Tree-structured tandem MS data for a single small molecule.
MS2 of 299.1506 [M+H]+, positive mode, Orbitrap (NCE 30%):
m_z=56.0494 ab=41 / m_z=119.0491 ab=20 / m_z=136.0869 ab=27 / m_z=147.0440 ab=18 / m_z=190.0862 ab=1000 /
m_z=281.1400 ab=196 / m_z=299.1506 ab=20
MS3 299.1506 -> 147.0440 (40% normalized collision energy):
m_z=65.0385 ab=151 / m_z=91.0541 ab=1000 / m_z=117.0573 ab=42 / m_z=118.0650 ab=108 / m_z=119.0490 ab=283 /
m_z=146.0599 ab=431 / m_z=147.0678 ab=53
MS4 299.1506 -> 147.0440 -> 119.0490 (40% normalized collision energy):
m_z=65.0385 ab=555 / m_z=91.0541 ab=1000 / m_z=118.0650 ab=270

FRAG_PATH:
C16H19N4O2+ -(C7H12N4)-> C9H7O2+ -(CO)-> C8H7O+
1. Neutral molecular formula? C16H18N4O2
2. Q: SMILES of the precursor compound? Cc1cnc(NCCN2Cc3ccccc3OCC2=O)nc1
